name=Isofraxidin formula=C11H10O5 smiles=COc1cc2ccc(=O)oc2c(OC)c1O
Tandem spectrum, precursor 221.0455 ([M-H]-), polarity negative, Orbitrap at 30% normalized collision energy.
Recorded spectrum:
strong (>30%): 206.021 [C10H6O5-] 190.998 [C9H3O5-]
medium (5-30%): 163.003 [C8H3O4-]
